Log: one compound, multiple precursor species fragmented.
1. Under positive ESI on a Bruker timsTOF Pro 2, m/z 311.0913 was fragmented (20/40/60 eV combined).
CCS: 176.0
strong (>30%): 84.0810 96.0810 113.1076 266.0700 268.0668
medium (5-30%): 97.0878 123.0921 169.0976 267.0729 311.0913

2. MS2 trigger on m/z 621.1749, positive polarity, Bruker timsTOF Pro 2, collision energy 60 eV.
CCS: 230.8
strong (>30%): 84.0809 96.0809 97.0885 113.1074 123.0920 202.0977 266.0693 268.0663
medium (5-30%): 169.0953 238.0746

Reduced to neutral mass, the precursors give 310.0840 from 311.0913 as [M+H]+; 310.0838 from 621.1749 as [2M+H]+.
Question: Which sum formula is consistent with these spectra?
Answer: C13H15ClN4O3
Question: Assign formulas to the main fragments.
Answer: from the [2M+H]+ precursor, 266.0693 C12H13ClN3O2+; 113.1074 C6H13N2+; 97.0885 C6H11N+; 96.0809 C6H10N+; 84.0809 C5H10N+
Question: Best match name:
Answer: 3-amino-1-{[3-(5-chlorofuran-2-yl)-1,2,4-oxadiazol-5-yl]methyl}azepan-2-one
Question: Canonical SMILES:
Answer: Clc1ccc(-c2noc(CN3CCCCC(N)C3=O)n2)o1
